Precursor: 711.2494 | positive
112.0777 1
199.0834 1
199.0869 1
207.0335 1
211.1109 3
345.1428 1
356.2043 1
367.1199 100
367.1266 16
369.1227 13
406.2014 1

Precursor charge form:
[2M+Na]+
Q: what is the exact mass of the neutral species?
344.1307
Which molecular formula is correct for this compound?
C17H20N4O2S
Structure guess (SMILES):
Cc1nc(C)c(CNC(=O)NCC(=O)N2CCc3ccccc32)s1
Instrument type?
Bruker timsTOF Pro 2
Which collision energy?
stepped 20/40/60 eV
Collision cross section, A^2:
250.5
